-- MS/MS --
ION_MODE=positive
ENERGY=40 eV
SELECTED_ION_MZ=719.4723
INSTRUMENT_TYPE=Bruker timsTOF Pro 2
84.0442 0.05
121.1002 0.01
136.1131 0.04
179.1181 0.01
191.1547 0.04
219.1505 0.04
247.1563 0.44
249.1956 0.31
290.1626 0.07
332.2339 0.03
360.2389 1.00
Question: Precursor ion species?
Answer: [2M+H]+
Question: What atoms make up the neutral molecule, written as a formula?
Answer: C19H29N5O2
Question: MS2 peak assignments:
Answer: 360.2389 C19H30N5O2+, 249.1956 C15H25N2O+, 247.1563 C13H19N4O+
Question: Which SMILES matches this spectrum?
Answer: Cc1n[nH]nc1C(=O)N1CCCC2C(NC(=O)CC3(C)CC3)C(C)(C)C21
